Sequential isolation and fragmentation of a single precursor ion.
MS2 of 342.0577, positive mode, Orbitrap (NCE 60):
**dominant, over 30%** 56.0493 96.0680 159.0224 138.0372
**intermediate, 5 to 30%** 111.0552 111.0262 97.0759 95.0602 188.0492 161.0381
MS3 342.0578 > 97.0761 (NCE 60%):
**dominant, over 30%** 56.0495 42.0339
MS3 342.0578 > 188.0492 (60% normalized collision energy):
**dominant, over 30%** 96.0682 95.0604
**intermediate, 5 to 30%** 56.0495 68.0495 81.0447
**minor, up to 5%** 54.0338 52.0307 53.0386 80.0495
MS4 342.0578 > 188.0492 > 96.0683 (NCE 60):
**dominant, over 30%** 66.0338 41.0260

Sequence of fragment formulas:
C13H16N3O4S2+ -(C8H7NO4S2)-> C5H9N2+
C13H16N3O4S2+ -(C7H6O2S)-> C6H10N3O2S+ -(CH2NO2S)-> C5H8N2+
adduct: [M+H]+
formula: C13H15N3O4S2
smiles: Cc1c(S(=O)(=O)N2CCc3sccc3C2C(=O)O)cnn1C
